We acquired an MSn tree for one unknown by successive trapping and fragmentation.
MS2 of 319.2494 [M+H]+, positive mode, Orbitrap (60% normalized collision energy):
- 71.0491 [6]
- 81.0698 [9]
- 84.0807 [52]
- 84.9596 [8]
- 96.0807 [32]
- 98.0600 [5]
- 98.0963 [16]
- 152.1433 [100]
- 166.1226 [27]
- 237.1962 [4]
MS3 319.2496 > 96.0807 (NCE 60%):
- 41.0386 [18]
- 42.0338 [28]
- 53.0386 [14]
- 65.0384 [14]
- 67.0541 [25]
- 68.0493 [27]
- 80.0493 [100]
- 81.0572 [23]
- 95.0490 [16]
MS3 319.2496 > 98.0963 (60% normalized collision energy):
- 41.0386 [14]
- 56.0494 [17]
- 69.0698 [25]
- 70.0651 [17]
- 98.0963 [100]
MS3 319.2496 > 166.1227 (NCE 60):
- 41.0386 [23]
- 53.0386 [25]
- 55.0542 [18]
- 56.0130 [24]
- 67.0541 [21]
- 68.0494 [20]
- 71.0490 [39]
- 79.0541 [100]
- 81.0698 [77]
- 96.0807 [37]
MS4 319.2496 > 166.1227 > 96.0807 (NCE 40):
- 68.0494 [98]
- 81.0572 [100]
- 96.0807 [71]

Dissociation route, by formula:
C18H31N4O+ -(C12H21N3O)-> C6H10N+
C18H31N4O+ -(C12H19N3O)-> C6H12N+
C18H31N4O+ -(C8H15N3)-> C10H16NO+ -(C4H6O)-> C6H10N+
Q: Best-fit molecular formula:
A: C18H30N4O
Q: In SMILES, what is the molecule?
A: Cc1nccn1CCCC(=O)N1CCC(CN2CCCC2)CC1
